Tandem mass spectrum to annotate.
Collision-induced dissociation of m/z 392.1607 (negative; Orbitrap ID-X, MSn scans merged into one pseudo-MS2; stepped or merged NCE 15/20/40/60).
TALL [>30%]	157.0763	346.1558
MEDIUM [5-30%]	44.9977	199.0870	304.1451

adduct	[M+HCOO]-
formula	C21H21N3O2
smiles	CC(=O)Nc1cc(C(=O)NC(C)c2ccccc2)c2ccc(C)nc2c1
name	7-ACETAMIDO-2-METHYL-N-(1-PHENYLETHYL)QUINOLINE-5-CARBOXAMIDE
